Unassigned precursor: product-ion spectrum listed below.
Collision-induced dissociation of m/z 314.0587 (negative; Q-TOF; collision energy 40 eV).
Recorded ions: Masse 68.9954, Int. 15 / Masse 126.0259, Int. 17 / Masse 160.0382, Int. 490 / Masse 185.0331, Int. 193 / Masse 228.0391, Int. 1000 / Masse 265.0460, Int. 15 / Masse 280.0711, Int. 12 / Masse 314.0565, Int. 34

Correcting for [M-H]-, the parent compound comes out at 314.0587 + 1.0073 = 315.0660 Da.
formula_candidates=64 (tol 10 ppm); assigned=C13H12F3N3OS; error=+2.1 ppm; rdbe=8
Observed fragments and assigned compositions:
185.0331 C8H4F3N2-, loss of C5H7NOS
160.0382 C7H5F3N-, loss of C6H6N2OS
For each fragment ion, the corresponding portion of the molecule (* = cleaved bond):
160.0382 *c1ccc(C(F)(F)F)nc1C
Best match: c1(C)nc(C(F)(F)F)ccc1C(=O)Nc1nc(C)c(C)s1 [C13H12F3N3OS]
